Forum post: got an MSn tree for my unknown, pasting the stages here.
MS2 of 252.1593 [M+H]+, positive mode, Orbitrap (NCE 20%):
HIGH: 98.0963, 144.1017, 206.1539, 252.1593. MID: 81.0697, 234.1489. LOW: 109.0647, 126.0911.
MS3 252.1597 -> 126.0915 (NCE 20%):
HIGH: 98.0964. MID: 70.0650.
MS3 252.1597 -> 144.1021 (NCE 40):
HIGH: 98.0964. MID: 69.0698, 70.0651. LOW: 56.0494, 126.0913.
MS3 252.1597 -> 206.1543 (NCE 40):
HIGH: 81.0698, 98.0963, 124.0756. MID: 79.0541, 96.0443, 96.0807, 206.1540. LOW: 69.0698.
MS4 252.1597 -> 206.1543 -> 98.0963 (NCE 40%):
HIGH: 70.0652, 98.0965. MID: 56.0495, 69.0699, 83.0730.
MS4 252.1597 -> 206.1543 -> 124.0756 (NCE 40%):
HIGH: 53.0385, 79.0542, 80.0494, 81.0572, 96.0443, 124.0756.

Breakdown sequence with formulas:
C14H22NO3+ -(C7H10O2)-> C7H12NO+
C14H22NO3+ -(C7H8O)-> C7H14NO2+
C14H22NO3+ -(CH2O2)-> C13H20NO+ -(C7H8O)-> C6H12N+
C14H22NO3+ -(CH2O2)-> C13H20NO+ -(C6H10)-> C7H10NO+
1. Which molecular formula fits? C14H21NO3
2. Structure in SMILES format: CC1(C(=O)O)CCCN(C(=O)C2CC=CCC2)C1
